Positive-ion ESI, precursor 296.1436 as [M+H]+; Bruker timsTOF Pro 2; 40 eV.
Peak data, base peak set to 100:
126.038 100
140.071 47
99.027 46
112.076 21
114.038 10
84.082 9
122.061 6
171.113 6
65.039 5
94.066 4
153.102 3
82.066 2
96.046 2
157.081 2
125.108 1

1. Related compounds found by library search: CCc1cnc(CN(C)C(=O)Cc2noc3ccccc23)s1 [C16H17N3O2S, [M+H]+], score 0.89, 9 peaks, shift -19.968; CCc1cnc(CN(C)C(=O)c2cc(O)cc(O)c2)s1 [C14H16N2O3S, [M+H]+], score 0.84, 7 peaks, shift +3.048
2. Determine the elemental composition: C14H21N3O2S
3. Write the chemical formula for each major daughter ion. 140.071 C7H10NO2+, 126.038 C6H8NS+, 114.038 C5H8NS+, 112.076 C6H10NO+, 84.082 C5H10N+
4. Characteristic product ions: 84.082 = tetrahydropyridinium (piperidine type)
5. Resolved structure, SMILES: CCc1cnc(CN(C)C(=O)C2CCN(C)C(=O)C2)s1
